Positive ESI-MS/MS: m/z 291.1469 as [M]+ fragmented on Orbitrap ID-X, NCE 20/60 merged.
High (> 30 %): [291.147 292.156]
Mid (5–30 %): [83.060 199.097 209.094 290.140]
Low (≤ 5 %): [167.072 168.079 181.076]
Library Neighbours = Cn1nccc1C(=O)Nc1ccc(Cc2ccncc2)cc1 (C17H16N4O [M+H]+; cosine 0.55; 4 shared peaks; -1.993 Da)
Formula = C17H17N5
Fragments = 290.140 C17H16N5+, 199.097 C11H11N4+
Smiles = c1cc(Nc2nc(C)cc(N)n2)ccc1Nc1ccccc1
